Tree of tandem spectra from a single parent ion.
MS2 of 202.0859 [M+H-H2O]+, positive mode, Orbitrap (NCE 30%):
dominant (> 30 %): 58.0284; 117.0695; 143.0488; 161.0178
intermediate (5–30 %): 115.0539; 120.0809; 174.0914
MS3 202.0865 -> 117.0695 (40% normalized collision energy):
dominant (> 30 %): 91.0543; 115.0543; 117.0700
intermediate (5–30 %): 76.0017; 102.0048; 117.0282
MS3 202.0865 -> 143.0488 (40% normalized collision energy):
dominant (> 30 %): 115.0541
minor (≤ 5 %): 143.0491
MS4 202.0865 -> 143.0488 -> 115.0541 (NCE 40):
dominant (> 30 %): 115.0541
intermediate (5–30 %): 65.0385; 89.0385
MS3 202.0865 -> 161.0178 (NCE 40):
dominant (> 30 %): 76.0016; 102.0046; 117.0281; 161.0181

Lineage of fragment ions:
C12H12NO2+ -(C3H3NO2)-> C9H9+
C12H12NO2+ -(C2H5NO)-> C10H7O+ -(CO)-> C9H7+
formula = C12H13NO3
smiles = CN1C(=O)CC(C(=O)O)C1c1ccccc1
